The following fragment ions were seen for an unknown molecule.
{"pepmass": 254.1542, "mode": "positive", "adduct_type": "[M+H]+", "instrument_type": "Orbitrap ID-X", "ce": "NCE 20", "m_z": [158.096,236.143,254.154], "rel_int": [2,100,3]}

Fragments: 236.143 C17H18N+
Neutral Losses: H2O (water) to 236.143
Formula: C17H19NO
Groups: alcohol, secondary amine, benzene ring, pyrrolidine
Smiles: c1cccc(C(O)(c2ccccc2)C2CCCN2)c1
